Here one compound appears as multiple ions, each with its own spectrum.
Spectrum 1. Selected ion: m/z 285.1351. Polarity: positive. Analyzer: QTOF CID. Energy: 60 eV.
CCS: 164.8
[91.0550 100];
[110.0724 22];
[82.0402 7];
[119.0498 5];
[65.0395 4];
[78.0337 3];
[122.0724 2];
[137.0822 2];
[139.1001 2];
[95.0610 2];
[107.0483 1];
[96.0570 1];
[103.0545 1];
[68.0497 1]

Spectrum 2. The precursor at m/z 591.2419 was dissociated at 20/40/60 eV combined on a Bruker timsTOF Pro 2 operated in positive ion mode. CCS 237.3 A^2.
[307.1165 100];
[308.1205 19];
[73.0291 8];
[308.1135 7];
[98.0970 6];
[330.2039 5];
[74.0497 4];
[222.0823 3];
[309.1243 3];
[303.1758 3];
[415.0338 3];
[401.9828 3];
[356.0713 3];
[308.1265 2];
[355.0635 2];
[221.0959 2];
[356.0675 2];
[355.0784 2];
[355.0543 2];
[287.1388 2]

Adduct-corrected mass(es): 284.1278 from 285.1351 as [M+H]+; 284.1263 from 591.2419 as [2M+Na]+.
{"formula": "C15H16N4O2", "fragments": "from the [2M+Na]+ precursor, 307.1165 C15H16N4NaO2+; 98.0970 C6H12N+; 73.0291 C3H5O2+", "smiles": "O=C(C1Cc2ccccc2O1)N1CCC(c2nnc[nH]2)C1"}
